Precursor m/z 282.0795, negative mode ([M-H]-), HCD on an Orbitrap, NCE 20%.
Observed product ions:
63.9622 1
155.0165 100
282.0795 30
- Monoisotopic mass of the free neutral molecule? 283.0878
- What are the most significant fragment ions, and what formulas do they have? 155.0165 C7H7O2S-
- Formula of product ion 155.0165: C7H7O2S-
- So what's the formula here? C13H17NO4S
- What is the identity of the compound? 1-(Toluene-4-sulfonyl)-piperidine-2-carboxylic acid
- What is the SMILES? N1(S(=O)(=O)c2ccc(C)cc2)CCCCC1C(=O)O
